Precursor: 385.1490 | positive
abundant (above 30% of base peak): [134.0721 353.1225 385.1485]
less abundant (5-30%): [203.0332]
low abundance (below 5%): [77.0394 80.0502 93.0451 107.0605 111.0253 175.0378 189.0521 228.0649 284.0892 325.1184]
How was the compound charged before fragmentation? [M+H]+
Possible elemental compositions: C12H23ClF2N8S (-1.5 ppm), C17H19F3N4O3 (+2.1 ppm), C16H30Cl2N2O2S (+3.2 ppm), C21H22FN2O2P (+3.7 ppm), C10H22F2N10S2 (-5.5 ppm); 120 CHNOPSFCl formulas within 10 ppm
Predicted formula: C17H19F3N4O3
Anyone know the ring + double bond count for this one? 9
Detected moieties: amide; methoxy; benzene ring; trifluoromethyl
Translate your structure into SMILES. C(=O)(NC1CCc2nc(COC)nn2C1)c1cccc(OCC(F)(F)F)c1
Instrument: Bruker timsTOF Pro 2
Collision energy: 20/40/60 eV combined
CCS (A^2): 193.3
